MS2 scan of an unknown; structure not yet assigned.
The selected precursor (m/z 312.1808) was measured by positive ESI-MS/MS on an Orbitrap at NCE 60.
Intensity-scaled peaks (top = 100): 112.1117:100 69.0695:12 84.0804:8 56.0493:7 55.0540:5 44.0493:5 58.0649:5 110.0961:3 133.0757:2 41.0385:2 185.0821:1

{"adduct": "[M+H]+", "neutral_mass": "311.1746", "precursor_ion": "C17H22N5O+", "formula": "C17H21N5O", "rdbe": "10", "name": "3-(5-METHYL-1,2,4-OXADIAZOL-3-YL)-1-[2-(PIPERIDIN-1-YL)ETHYL]-1H-INDAZOLE", "smiles": "Cc1nc(-c2nn(CCN3CCCCC3)c3ccccc23)no1"}
